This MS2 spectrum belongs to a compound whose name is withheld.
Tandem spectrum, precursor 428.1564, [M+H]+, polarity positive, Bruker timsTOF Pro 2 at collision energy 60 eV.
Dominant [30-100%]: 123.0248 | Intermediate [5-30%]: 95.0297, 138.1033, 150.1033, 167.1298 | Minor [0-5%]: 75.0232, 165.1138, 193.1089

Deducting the [M+H]+ adduct from the precursor gives 428.1564 - 1.0073 = 427.1491 Da.
177 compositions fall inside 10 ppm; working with C21H22FN5O2S (+3.0 ppm; RDBE 13).
Working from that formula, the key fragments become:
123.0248 C7H4FO+, loss of C14H19N5OS
95.0297 C6H4F+, loss of C15H19N5O2S
Candidate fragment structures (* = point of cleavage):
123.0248 *C(=O)c1cccc(F)c1
95.0297 *c1cccc(F)c1
Record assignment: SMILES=Cc1cc(NC(=O)c2cccc(F)c2)sc1C(=O)N1CCCC(c2n[nH]c(C)n2)C1; formula=C21H22FN5O2S
